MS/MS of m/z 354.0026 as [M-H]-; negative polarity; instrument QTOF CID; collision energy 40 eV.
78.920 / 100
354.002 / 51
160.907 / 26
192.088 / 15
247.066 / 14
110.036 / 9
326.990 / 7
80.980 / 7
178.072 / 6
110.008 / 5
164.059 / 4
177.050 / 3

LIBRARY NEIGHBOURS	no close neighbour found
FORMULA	C12H14BrN5OS
FRAGMENTS	247.066 C11H11N4OS-, 192.088 C8H10N5O-, 160.907 C4H2BrS-, 110.036 C4H4N3O-, 78.920 Br-
DIAGNOSTIC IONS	78.920 = bromide
SMILES	O=C(c1c[nH]nn1)N1CCN(Cc2ccc(Br)s2)CC1
